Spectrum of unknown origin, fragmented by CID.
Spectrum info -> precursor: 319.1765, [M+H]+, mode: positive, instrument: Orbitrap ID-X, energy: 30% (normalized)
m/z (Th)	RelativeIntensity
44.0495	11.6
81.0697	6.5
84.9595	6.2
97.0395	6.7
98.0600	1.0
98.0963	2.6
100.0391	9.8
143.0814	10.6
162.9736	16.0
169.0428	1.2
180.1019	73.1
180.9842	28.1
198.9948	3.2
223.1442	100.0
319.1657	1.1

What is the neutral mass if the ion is [M+H]+? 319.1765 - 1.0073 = 318.1692 Da.
Formula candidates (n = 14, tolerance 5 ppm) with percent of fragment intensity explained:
C16H22N4O3 +0.1 ppm, 80%
C10H23N8O2P +3.3 ppm, 80%
C13H23FN4O4 -3.5 ppm, 80%
Parsimony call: C16H22N4O3 (+0.1 ppm, RDBE 8) beats C10H23N8O2P, which covers the fragments equally but needs more heteroatom kinds.
My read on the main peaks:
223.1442 C12H19N2O2+, loss of C4H4N2O
180.1019 C10H14NO2+, loss of C6H9N3O
143.0814 C6H11N2O2+, loss of C10H12N2O
100.0391 C4H6NO2+, loss of C12H17N3O
97.0395 C4H5N2O+, loss of C12H18N2O2
81.0697 C6H9+, loss of C10H14N4O3
44.0495 C2H6N+, loss of C14H17N3O3
Matched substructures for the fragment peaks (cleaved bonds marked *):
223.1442 *C1CCC(NC(=O)C2CC(=O)N(C)C2)CC1
143.0814 *NC(=O)C1CC(=O)N(C)C1
97.0395 *Oc1ncccn1
81.0697 *C1CCC(*)CC1
The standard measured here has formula C16H22N4O3 and structure CN1CC(C(=O)NC2CCC(Oc3ncccn3)CC2)CC1=O.
